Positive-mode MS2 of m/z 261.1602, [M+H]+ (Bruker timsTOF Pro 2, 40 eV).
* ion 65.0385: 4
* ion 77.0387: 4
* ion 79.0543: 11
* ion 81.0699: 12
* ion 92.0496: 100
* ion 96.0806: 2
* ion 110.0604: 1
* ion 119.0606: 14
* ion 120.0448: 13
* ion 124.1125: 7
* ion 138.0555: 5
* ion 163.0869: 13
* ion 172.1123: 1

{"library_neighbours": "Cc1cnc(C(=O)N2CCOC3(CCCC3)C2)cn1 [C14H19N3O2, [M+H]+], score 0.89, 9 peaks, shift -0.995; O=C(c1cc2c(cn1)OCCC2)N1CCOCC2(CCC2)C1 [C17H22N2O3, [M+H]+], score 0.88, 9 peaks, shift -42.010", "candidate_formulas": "C15H20N2O2 (+1.7 ppm), C13H25O3P (-4.6 ppm), C10H21ClN6 (+5.0 ppm), C10H20F4N2O (+6.7 ppm); 8 CHNOPSFCl formulas within 10 ppm", "formula": "C15H20N2O2", "fragments": "163.0869 C9H11N2O+; 138.0555 C7H8NO2+; 124.1125 C8H14N+; 120.0448 C7H6NO+; 119.0606 C7H7N2+; 92.0496 C6H6N+; 81.0699 C6H9+; 79.0543 C6H7+", "rdbe": "7", "groups": "amide; pyridine; morpholine", "smiles": "Cc1cccc(C(=O)N2CCOC3(CCCC3)C2)n1", "name": "9-(6-methylpyridine-2-carbonyl)-6-oxa-9-azaspiro[4.5]decane"}
